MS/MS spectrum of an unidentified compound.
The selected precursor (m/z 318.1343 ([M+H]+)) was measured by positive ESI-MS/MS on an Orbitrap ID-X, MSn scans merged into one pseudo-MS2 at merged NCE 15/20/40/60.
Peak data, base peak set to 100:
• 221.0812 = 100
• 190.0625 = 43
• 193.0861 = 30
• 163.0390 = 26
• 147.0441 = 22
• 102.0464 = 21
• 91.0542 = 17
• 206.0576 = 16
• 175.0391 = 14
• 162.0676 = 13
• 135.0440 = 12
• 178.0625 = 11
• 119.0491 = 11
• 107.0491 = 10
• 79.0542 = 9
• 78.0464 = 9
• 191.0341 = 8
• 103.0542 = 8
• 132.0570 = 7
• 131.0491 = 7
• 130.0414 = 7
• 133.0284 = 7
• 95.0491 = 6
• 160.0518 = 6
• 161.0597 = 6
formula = C17H19NO5
groups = amide; imide; methoxy; benzene ring
smiles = C1C=CC(=O)N(C(=O)C=Cc2cc(OC)c(OC)c(OC)c2)C1
name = Piperlongumine
main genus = Piper
